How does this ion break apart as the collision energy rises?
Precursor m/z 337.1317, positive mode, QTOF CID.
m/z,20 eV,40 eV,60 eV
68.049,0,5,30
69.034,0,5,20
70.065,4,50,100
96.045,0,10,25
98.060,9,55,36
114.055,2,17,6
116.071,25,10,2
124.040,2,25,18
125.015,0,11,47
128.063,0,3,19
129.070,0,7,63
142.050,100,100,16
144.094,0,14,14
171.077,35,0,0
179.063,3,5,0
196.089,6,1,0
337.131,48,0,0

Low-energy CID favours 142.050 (C6H8NO3+), whereas high-energy CID favours 70.065 (C4H8N+).
Adduct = [M+H]+
Fragments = 171.077 C7H11N2O3+; 144.094 C11H12+; 142.050 C6H8NO3+; 129.070 C10H9+; 128.063 C10H8+; 125.015 C7H6Cl+; 124.040 C6H6NO2+; 116.071 C5H10NO2+
Formula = C17H21ClN2O3
Smiles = O=C(O)C1CCN(C(=O)NCC(c2ccc(Cl)cc2)C2CC2)C1
